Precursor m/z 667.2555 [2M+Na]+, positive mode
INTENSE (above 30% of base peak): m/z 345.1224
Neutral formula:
C16H19FN2O4
Instrument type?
Bruker timsTOF Pro 2
Which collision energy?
40 eV
Collision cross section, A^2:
243.1
